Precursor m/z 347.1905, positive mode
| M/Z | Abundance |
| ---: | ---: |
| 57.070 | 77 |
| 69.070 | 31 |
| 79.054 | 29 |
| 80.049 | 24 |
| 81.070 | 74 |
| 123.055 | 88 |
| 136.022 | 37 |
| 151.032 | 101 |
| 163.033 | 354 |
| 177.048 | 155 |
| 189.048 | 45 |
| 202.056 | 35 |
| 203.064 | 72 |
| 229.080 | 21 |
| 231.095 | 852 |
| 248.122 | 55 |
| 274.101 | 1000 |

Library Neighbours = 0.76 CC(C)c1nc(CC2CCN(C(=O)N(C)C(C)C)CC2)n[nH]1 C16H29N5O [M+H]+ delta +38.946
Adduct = [M+H]+
Candidate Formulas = C10H28ClFN8S (+0.6 ppm), C18H26N4OS (+1.4 ppm), C17H28ClFN2O2 (+2.6 ppm), C15H24F6N2 (-3.3 ppm); 18 CHNOPSFCl formulas within 5 ppm
Formula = C18H26N4OS
Fragments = 274.101 C14H16N3OS+, 231.095 C13H15N2S+, 177.048 C9H9N2S+, 163.033 C8H7N2S+, 151.032 C7H7N2S+
Groups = urea, benzene ring, piperidine, thiazole
Smiles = CC(C)(C)NC(=O)NCC1CCN(c2nc3ccccc3s2)CC1
Instrument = Orbitrap ID-X
Collision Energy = NCE 60
